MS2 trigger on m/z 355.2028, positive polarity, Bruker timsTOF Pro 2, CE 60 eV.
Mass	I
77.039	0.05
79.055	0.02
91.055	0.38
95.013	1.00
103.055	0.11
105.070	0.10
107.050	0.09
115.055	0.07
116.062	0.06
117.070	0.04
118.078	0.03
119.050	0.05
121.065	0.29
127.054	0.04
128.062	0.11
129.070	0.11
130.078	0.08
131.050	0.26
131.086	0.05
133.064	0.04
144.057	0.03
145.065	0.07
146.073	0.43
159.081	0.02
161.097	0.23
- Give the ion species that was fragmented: [M+H]+
- Formula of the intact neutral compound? C21H26N2O3
- What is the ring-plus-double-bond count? 10
- Structural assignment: c1cc2c(c(OC)c1)CCC(NC1CCN(C(=O)c3ccoc3)CC1)C2
